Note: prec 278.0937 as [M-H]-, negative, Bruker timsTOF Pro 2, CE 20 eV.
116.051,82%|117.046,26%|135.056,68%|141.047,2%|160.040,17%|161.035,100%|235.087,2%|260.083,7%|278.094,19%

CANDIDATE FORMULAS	C16H13N3O2 (+0.7 ppm), C13H14FN3O3 (-3.4 ppm), C10H18ClN3O4 (+8.6 ppm); 26 CHNOPSFCl formulas within 10 ppm
FORMULA	C16H13N3O2
FRAGMENTS	260.083 C16H10N3O-, 161.035 C8H5N2O2-, 135.056 C7H7N2O-, 117.046 C7H5N2-, 116.051 C8H6N-
RDBE	12
GROUPS	amide; benzene ring; indole
NAME	N-(2-carbamoylphenyl)-1H-indole-3-carboxamide
SMILES	NC(=O)c1ccccc1NC(=O)c1c[nH]c2ccccc12
